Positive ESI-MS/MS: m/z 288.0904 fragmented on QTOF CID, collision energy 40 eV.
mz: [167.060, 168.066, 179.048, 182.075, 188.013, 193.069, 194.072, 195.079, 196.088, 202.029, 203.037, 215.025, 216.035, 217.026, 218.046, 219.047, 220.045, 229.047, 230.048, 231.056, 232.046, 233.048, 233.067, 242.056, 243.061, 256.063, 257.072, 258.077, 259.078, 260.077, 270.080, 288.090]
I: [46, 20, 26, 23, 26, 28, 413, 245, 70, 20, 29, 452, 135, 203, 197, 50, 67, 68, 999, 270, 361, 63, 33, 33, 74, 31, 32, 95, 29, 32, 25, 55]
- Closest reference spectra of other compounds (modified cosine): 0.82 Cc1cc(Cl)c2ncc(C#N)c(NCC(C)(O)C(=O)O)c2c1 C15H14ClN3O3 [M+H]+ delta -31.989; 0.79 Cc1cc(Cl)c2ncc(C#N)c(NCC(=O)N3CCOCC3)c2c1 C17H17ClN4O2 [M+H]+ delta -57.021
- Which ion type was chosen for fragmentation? [M+H]+
- Candidate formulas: C15H14ClN3O (+2.0 ppm), C9H15F2NO7 (+5.1 ppm), C8H17NO10 (-7.4 ppm), C8H8F3N9 (-8.2 ppm); 36 CHNOPSFCl formulas within 10 ppm
- Formula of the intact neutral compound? C15H14ClN3O
- Which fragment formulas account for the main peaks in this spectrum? 258.077 C14H13ClN3+, 257.072 C14H12ClN3+, 230.048 C12H9ClN3+, 194.072 C12H8N3+, 167.060 C11H7N2+
- Double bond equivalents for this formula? 10
- functional_groups: alcohol; nitrile; benzene ring; pyridine; aryl chloride
- What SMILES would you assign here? Cc1cc(Cl)c2ncc(C#N)c(N3CC(CO)C3)c2c1
- Identify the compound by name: 8-chloro-4-[3-(hydroxymethyl)azetidin-1-yl]-6-methylquinoline-3-carbonitrile
